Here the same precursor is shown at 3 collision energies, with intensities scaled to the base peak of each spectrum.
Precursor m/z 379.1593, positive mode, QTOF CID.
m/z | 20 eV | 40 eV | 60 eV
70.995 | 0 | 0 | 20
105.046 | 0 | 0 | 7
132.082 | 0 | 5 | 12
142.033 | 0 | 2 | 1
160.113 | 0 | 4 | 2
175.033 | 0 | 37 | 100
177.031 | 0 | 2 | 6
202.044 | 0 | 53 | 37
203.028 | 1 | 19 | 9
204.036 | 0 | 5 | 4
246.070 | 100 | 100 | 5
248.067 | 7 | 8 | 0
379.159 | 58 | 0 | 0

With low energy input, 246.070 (C12H12N3OS+) is the prominent product ion; with high energy input, 175.033 (C9H7N2S+) is.
Q: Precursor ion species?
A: [M+H]+
Q: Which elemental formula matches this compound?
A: C21H22N4OS
Q: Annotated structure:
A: O=C(Cc1csc(-c2cccnc2)n1)NCCN1CCCc2ccccc21
